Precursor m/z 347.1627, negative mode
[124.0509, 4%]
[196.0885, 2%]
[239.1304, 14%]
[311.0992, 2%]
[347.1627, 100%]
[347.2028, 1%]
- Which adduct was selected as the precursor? [M-H]-
- Possible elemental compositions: C16H21FN6O2 (-2.9 ppm), C18H33ClS2 (-3.6 ppm), C18H24F4O2 (-3.6 ppm), C14H20F4N6 (+4.1 ppm); 28 CHNOPSFCl formulas within 5 ppm
- Top-ranked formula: C16H21FN6O2
- Elucidated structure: CC(C)c1nc(N2CCN(C(=O)Cn3cccn3)CC2)[nH]c(=O)c1F
- MS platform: Orbitrap ID-X
- Energy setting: NCE 20
